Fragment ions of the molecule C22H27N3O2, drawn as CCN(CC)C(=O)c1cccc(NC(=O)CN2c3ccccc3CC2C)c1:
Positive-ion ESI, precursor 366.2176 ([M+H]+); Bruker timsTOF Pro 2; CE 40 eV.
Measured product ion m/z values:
117.0581 = 38, 118.0659 = 94, 130.0658 = 30, 131.0738 = 79, 146.0973 = 1000
